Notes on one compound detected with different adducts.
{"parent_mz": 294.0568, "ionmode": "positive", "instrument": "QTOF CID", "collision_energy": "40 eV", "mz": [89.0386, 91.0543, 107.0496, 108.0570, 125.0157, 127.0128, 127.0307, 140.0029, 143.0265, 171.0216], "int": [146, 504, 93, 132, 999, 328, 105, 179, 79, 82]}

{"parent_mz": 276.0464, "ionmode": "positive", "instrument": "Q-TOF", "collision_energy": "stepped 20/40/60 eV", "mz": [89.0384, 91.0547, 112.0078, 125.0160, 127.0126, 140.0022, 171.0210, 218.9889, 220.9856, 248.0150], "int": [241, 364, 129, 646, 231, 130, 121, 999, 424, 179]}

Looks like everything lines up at 293.0495 from 294.0568 as [M+H]+; 293.0497 from 276.0464 as [M+H-H2O]+ neutral.
1. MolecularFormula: C11H16ClNO4S
2. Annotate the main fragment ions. from the [M+H]+ precursor, 127.0307 C7H8Cl+; 125.0157 C7H6Cl+; 107.0496 C7H7O+; 91.0543 C7H7+; 89.0386 C7H5+
3. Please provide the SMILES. COc1cc(C)c(Cl)cc1S(=O)(=O)NCCCO
